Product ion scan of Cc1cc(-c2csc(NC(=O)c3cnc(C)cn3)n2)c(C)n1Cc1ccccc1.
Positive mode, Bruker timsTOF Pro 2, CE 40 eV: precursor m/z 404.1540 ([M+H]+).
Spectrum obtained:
404.1540: 15
315.0982: 8
313.0999: 97
312.0920: 12
310.1012: 10
283.1137: 18
220.0541: 15
219.0464: 10
209.1207: 11
192.0601: 23
93.0450: 14
91.0545: 100
Collision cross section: 205.6
